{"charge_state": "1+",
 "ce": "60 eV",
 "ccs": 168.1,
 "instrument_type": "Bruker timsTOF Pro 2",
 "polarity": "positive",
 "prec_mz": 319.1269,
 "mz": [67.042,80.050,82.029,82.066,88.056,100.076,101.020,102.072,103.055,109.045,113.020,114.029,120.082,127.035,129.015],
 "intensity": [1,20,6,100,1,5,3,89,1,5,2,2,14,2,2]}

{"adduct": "[M+H]+", "neutral_mass": "318.1191", "precursor_ion": "C14H18F3N2O3+", "fragments": "120.082 C5H11FNO+; 109.045 C7H6F+; 102.072 C5H9FN+; 100.076 C5H10NO+; 82.066 C5H8N+; 82.029 C4H4NO+; 80.050 C5H6N+", "diagnostic_ions": "109.045 = fluorobenzyl", "formula": "C14H17F3N2O3", "rdbe": "6", "groups": "alcohol, urea, benzene ring, pyrrolidine, aryl fluoride", "smiles": "C1C(F)CC(CO)N1C(=O)NCCOc1ccc(F)cc1F", "name": "N-[2-(2,4-difluorophenoxy)ethyl]-4-fluoro-2-(hydroxymethyl)pyrrolidine-1-carboxamide"}
